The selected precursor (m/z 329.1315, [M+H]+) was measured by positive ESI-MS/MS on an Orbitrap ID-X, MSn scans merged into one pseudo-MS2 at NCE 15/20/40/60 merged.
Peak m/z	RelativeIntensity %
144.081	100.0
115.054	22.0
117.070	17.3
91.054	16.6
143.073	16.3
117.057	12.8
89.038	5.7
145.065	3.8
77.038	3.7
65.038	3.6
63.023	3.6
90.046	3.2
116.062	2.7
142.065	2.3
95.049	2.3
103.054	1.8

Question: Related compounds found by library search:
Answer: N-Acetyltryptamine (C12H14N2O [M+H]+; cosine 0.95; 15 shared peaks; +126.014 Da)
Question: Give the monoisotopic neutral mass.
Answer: 328.1245
Question: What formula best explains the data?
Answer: C18H20N2O2S
Question: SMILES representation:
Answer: Cc1ccc(S(=O)(=O)N(C)CCc2c[nH]c3ccccc23)cc1
